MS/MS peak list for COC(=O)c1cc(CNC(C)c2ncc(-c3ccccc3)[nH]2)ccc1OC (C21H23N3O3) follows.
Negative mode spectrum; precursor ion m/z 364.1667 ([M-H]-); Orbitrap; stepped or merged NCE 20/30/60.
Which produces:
strong (>30%): 364.1643 169.0764 157.0759
medium (5-30%): 194.0808 184.0867 178.0501 171.0917 170.0838 156.0687 143.0607 118.0294 116.0501
